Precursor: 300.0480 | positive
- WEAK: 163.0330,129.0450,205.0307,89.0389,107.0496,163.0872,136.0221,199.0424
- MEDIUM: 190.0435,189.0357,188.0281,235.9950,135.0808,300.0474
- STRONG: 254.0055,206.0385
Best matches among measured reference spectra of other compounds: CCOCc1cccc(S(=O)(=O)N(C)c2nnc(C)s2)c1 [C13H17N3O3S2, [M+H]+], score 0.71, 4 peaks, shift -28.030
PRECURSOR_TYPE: [M+H]+
Which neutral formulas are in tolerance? C13H8F3NO4 (+0.6 ppm), C7H14Cl2F3N3O2 (-2.7 ppm), C11H13N3O3S2 (+3.0 ppm), C10H16Cl2FN3S (-6.3 ppm); 56 CHNOPSFCl formulas within 10 ppm
Give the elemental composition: C11H13N3O3S2
Identify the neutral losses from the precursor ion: C2H6O (ethanol) to 254.0055
List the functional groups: sulfonamide; benzene ring
Write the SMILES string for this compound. CCOCc1cccc(S(=O)(=O)Nc2nncs2)c1
Which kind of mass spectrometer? Bruker timsTOF Pro 2
CE: 20 eV
CCS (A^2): 229.8
